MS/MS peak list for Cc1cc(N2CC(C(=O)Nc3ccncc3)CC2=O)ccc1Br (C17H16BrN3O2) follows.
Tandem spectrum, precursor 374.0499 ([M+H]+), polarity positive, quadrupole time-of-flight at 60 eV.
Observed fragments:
n,mass,Abund,annotation
1,78.035,2,C5H4N+
2,95.061,100,C5H7N2+
3,96.045,35,C5H6NO+
4,107.061,6,C6H7N2+
5,118.066,9,C8H8N+
6,119.074,8,C8H9N+
7,121.041,8,C6H5N2O+
8,130.066,2,C9H8N+
9,144.083,3,C10H10N+
10,149.072,21,C8H9N2O+
11,168.966,4,C7H6Br+
12,177.067,4,C9H9N2O2+
13,197.992,21,C8H9BrN+
